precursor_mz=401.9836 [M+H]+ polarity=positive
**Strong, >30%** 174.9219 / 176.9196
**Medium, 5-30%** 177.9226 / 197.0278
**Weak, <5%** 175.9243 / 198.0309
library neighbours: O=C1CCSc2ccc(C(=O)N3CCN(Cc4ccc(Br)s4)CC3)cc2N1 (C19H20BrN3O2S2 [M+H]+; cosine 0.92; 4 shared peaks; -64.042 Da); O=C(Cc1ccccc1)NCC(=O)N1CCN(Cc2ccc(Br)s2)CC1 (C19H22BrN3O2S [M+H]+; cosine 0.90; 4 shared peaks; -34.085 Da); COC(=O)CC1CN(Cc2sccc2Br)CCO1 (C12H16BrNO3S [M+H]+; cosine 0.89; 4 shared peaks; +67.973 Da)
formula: C15H16BrNO3S2
smiles: CCS(=O)(=O)c1ccccc1C(=O)N(C)Cc1cc(Br)cs1
instrument: Bruker timsTOF Pro 2
collision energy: 20 eV
ccs: 177.2
